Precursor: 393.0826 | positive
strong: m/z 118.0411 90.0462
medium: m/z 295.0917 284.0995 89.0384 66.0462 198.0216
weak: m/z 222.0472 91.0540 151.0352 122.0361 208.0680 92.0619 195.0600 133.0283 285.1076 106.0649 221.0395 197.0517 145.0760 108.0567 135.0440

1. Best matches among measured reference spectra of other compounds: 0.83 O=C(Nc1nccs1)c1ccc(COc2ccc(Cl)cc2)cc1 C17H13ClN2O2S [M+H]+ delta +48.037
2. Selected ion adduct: [M+H]+
3. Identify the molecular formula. C17H14F2N4O3S
4. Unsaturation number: 12
5. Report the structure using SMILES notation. NS(=O)(=O)Cc1ccc(C(=O)Nc2cc(-c3cc(F)cc(F)c3)[nH]n2)cc1
6. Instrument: Orbitrap ID-X
7. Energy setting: NCE 60%
